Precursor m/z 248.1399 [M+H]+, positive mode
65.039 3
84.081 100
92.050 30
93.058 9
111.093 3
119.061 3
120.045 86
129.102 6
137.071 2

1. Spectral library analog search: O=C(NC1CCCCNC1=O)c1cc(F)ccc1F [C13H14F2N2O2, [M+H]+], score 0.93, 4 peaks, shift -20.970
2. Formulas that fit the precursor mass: C13H17N3O2 (+2.2 ppm), C11H22NO3P (-4.5 ppm), C12H22ClNO2 (-5.2 ppm), C8H18ClN7 (+5.7 ppm); 6 CHNOPSFCl formulas within 10 ppm
3. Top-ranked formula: C13H17N3O2
4. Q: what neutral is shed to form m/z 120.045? C6H12N2O
5. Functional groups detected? amide, lactam, pyridine
6. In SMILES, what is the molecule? O=C(Cc1cccnc1)NC1CCCCNC1=O
7. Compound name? N-(2-oxoazepan-3-yl)-2-(pyridin-3-yl)acetamide
8. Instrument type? Bruker timsTOF Pro 2
9. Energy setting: 40 eV
10. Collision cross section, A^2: 161.6
